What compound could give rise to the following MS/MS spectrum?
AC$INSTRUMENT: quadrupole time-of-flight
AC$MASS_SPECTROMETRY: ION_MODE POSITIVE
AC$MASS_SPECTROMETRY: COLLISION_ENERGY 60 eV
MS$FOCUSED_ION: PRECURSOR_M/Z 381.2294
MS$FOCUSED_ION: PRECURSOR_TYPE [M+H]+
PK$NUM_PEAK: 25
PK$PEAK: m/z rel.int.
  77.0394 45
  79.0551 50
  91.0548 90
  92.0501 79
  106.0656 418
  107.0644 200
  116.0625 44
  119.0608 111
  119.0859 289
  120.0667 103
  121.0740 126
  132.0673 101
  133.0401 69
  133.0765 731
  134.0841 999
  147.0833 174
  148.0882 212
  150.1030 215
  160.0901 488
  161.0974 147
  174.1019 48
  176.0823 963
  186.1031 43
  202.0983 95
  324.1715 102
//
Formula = C22H28N4O2
Smiles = Cc1cc2c(cc1C)OC(C(=O)NCc1ccc(N3CCN(C)CC3)nc1)C2
